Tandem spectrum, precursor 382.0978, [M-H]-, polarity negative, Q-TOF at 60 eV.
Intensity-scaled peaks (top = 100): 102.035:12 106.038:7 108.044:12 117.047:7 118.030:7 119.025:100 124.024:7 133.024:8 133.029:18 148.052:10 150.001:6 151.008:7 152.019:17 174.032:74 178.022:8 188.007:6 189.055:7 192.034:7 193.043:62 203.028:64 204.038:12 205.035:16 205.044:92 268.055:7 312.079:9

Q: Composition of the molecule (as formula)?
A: C18H17N5O3S
Q: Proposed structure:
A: COc1cc(-c2noc(CCc3nc(=O)c4c(C)c(C)sc4[nH]3)n2)ccn1
